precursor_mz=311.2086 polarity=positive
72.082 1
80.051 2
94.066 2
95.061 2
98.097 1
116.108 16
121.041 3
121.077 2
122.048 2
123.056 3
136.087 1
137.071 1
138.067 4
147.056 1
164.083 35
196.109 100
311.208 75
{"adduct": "[M+H]+", "neutral_mass": "310.2005", "formula": "C15H26N4O3", "precursor_ion": "C15H27N4O3+", "fragments": "196.109 C9H14N3O2+; 164.083 C8H10N3O+; 116.108 C6H14NO+", "groups": "methoxy, urea, pyrazole", "smiles": "COCCn1nc(C)c(NC(=O)N2CCCOC(C)C2)c1C", "name": "N-[1-(2-methoxyethyl)-3,5-dimethyl-1H-pyrazol-4-yl]-2-methyl-1,4-oxazepane-4-carboxamide", "instrument": "Bruker timsTOF Pro 2", "collision_energy": "stepped 20/40/60 eV", "ccs": "178.7"}
